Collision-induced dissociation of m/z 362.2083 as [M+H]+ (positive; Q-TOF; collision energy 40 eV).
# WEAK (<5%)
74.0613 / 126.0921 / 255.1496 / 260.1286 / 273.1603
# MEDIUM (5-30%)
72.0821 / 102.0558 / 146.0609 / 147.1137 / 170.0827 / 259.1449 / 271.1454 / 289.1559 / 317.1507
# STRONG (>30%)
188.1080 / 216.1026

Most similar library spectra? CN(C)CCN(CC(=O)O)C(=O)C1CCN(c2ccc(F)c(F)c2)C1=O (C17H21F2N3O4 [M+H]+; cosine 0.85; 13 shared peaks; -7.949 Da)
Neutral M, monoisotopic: 361.2002
Top-ranked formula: C19H27N3O4
Anyone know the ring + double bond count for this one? 8
Enter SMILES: N(CCN(C)C)(CC(=O)O)C(=O)C1CCN(c2ccc(C)c(C)c2)C1=O
Name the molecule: 2-{N-[2-(dimethylamino)ethyl]-1-[1-(3,4-dimethylphenyl)-2-oxopyrrolidin-3-yl]formamido}acetic acid
